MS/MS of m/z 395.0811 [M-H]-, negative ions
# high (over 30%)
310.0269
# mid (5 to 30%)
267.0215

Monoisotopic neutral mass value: 396.0868. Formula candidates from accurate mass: C17H18F2N4OS2 (-1.6 ppm), C17H15F3N4O2S (+4.0 ppm), C13H22FN4O3PS2 (+7.3 ppm), C13H18ClFN4O7 (+9.0 ppm); 210 CHNOPSFCl formulas within 10 ppm. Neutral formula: C17H15F3N4O2S. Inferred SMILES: [nH]1c(CC(=O)NCCC)nc2c(-c3cccc(C(F)(F)F)c3)nsc2c1=O. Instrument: Bruker timsTOF Pro 2. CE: 40 eV. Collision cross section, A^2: 191.1.
